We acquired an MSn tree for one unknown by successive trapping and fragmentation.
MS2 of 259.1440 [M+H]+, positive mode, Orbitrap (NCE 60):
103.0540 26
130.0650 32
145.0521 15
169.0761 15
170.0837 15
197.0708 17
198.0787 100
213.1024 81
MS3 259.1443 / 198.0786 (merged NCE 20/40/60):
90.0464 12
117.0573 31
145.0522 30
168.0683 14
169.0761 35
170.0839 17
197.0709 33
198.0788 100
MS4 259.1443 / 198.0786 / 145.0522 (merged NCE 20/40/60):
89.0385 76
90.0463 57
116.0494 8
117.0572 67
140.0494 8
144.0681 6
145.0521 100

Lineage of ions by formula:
C15H19N2O2+, minus C3H9O gives C12H10N2O+, minus C3H3N gives C9H7NO+
formula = C15H18N2O2
smiles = c1(N2CCCC(O)C2)nccc2c(OC)cccc12
